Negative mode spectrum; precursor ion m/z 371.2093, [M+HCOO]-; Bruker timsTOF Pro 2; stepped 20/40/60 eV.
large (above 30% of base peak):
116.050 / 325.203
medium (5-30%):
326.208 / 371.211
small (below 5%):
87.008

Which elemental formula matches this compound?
C19H26N4O
Predicted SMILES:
CCC1CN2CCCC2CN1C(=O)NCCc1cccc(C#N)c1
